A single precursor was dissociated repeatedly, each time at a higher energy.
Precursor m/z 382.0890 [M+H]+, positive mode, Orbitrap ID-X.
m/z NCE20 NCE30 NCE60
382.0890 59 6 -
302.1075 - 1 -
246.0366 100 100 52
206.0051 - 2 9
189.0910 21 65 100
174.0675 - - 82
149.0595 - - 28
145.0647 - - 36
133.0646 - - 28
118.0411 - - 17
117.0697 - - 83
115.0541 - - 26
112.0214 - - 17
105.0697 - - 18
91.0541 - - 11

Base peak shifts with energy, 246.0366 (C8H12N3O2S2+) first, then 189.0910 (C12H13O2+) at the top of the ramp.
FORMULA: C16H19N3O4S2
SMILES: Cc1nc(N2CCCC2c2ccc3c(c2)OCCO3)sc1S(N)(=O)=O
